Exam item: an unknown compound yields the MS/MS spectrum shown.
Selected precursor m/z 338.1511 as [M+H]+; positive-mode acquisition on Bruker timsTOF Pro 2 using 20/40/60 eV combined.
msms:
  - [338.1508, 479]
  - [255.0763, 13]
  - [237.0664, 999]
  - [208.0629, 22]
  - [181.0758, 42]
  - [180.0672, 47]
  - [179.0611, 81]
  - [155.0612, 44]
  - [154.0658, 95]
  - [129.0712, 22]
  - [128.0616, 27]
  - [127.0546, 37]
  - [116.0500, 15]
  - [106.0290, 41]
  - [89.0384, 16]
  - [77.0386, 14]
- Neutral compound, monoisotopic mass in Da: 337.1426
- PRECURSOR_FORMULA: C19H20N3O3+
- Give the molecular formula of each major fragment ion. 237.0664 C14H9N2O2+; 181.0758 C12H9N2+; 179.0611 C12H7N2+; 155.0612 C10H7N2+
- Give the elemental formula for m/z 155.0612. C10H7N2+
- Loss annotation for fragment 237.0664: C5H11NO
- Molecular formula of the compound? C19H19N3O3
- Calc. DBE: 12
- Groups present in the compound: amide; benzene ring; furan; pyrazole
- So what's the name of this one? 4-[3-(furan-2-yl)-1-phenyl-1H-pyrazole-5-carbonyl]-1,4-oxazepane
- Propose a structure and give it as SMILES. n1(-c2ccccc2)nc(-c2ccco2)cc1C(=O)N1CCCOCC1
